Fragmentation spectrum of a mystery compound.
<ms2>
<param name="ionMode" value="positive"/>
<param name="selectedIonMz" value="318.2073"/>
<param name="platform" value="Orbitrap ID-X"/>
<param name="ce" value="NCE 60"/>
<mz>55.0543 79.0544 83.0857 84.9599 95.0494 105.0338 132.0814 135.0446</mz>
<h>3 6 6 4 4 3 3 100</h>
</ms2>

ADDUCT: [M+H]+
FORMULA: C19H27NO3
SMILES: CCCCC1CCC(C(=O)NCc2ccc3c(c2)OCO3)CC1
